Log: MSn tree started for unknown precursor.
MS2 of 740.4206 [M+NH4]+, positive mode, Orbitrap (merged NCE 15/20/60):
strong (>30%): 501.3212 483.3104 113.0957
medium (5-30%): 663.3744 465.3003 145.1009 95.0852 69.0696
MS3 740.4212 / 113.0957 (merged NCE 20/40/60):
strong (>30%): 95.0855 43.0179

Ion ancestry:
C38H62NO13+, minus C31H49NO12 gives C7H13O+
Identify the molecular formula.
C38H58O13
Suggested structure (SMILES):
CC(=O)OC(C)(C)CCC(=O)C(C)(O)C1C(O)CC2(C)C3CC=C4C(CC(OC5OC(CO)C(O)C(O)C5O)C(=O)C4(C)C)C3(C)C(=O)CC12C
Which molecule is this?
Arvenin II
Dominant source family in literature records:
Cucurbitaceae
